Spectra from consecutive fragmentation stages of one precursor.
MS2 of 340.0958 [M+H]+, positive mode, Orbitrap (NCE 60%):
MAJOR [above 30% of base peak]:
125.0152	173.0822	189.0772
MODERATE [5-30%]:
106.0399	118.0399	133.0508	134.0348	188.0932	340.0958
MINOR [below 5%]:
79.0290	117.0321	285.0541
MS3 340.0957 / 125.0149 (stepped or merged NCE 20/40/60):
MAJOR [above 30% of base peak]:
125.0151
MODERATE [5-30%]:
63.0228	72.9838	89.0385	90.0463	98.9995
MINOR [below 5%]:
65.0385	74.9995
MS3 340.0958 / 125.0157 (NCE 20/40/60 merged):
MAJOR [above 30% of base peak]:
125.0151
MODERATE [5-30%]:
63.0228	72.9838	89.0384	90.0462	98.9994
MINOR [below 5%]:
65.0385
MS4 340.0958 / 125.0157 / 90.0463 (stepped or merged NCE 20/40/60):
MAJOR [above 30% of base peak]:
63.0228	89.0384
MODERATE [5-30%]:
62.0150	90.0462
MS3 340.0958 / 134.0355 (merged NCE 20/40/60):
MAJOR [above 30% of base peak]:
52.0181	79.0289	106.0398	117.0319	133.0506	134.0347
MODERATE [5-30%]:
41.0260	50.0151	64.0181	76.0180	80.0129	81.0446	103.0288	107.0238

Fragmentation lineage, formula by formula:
C17H15ClN5O+, minus C10H9N5O gives C7H6Cl+, minus Cl gives C7H6+
Q: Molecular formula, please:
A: C17H14ClN5O
Q: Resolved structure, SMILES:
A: c1(-c2ccc3nnc(CC)n3c2)noc(Cc2cccc(Cl)c2)n1
Q: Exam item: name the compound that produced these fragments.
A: 5-[(3-CHLOROPHENYL)METHYL]-3-{3-ETHYL-[1,2,4]TRIAZOLO[4,3-A]PYRIDIN-6-YL}-1,2,4-OXADIAZOLE
